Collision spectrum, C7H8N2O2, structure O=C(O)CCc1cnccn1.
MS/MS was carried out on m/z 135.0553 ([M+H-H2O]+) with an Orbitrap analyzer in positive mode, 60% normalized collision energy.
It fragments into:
      m/z intensità assegnazione
 107.0599       618   C6H7N2+
 106.0521       142   C6H6N2+
  97.0392       914
  81.0443        56   C4H5N2+
  80.0490       310
  79.0287       142   C4H3N2+
  66.0335        59
  54.0335       156
  53.0383       419
  52.0179       999
  42.0336        66
